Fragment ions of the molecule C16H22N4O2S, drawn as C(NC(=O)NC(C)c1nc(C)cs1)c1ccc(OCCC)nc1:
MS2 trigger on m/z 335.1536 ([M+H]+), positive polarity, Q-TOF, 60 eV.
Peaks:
73.0120:112 80.0509:140[C5H6N+] 100.0225:48[C4H6NS+] 108.0452:444[C6H6NO+] 126.0381:999[C6H8NS+] 133.0404:54[C7H5N2O+] 151.0510:71[C7H7N2O2+]
